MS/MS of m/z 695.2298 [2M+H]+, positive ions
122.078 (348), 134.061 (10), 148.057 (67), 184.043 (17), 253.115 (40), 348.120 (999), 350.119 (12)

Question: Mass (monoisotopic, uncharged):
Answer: 347.1115
Question: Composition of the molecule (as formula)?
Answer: C14H19F2N3O3S
Question: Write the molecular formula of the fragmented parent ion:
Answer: C28H39F4N6O6S2+
Question: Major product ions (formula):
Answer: 148.057 C6H8F2NO+; 122.078 C5H10F2N+
Question: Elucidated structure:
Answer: CNS(=O)(=O)c1cccc(CNC(=O)N2CCCC2C(F)F)c1
Question: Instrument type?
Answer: Bruker timsTOF Pro 2
Question: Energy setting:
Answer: 20/40/60 eV combined
Question: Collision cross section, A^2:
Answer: 235.6
